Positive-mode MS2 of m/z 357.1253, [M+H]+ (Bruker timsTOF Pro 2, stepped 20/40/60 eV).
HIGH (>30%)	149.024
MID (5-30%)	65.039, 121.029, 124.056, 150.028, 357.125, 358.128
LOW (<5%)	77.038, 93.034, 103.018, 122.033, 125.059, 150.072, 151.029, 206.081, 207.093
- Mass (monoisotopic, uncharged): 356.1172
- Calculated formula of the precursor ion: C19H18FN2O4+
- Main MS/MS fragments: 124.056 C7H7FN+, 93.034 C6H5O+
- State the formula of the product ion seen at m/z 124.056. C7H7FN+
- How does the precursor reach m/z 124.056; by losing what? C12H11NO4
- Elemental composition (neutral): C19H17FN2O4
- Unsaturation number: 12
- Notes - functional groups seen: carboxylic acid; amide; lactam; benzene ring; aryl fluoride
- Top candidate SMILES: CN(C(=O)c1ccc(C(=O)O)cc1)C1CCN(c2ccccc2F)C1=O
